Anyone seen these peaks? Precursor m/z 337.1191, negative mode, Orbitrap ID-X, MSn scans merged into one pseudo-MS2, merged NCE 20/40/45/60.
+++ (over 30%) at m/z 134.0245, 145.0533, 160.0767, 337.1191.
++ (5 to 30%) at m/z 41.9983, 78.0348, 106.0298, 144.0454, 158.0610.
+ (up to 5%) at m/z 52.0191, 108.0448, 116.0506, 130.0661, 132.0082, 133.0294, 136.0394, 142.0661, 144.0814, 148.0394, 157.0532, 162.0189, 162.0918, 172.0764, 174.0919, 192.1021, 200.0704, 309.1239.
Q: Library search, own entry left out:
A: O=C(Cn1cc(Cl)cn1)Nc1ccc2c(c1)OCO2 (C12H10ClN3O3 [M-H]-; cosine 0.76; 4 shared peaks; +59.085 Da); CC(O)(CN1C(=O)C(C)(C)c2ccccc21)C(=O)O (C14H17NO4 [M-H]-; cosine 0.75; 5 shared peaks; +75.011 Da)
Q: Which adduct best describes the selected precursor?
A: [M-H]-
Q: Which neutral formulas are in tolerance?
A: C11H19F5N2O4 (-0.4 ppm), C19H18N2O4 (-0.8 ppm), C20H19FN2S (+3.2 ppm); 34 CHNOPSFCl formulas within 5 ppm
Q: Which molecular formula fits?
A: C19H18N2O4
Q: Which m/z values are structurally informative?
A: 41.9983 = cyanate
Q: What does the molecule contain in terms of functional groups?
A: amide, lactam, benzene ring
Q: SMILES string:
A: CC1(C)C(=O)N(CC(=O)Nc2ccc3c(c2)OCO3)c2ccccc21
Q: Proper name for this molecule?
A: N-(2H-1,3-BENZODIOXOL-5-YL)-2-(3,3-DIMETHYL-2-OXO-2,3-DIHYDRO-1H-INDOL-1-YL)ACETAMIDE
